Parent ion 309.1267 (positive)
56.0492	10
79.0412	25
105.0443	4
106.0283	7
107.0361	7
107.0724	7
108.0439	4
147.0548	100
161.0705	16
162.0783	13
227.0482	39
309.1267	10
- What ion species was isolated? [M+H]+
- So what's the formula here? C15H20N2O3S
- Which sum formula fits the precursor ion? C15H21N2O3S+
- Sum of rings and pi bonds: 7
- SMILES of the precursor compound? O=C(c1cccnc1)N1CC(S(=O)(=O)C2CCCCC2)C1
- Which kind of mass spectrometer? Orbitrap ID-X
- Which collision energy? NCE 45%
